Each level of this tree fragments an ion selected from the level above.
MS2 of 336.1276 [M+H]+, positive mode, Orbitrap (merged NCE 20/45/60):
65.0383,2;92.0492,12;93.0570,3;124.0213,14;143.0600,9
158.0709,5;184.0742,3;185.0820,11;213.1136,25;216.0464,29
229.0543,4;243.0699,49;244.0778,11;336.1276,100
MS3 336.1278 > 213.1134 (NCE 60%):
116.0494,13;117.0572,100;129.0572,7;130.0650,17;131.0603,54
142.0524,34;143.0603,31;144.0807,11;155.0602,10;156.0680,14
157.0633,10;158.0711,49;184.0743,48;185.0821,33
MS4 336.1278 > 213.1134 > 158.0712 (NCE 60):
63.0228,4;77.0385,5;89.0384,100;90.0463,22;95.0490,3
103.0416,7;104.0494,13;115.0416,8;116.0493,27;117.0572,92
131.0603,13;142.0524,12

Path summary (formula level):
C18H18N5S+ -(C6H5NS)-> C12H13N4+ -(C3H5N)-> C9H8N3+
Question: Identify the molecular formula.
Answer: C18H17N5S
Question: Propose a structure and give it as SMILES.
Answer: [nH]1cc(-c2nnc(SCc3cccnc3)n2CC)c2ccccc12
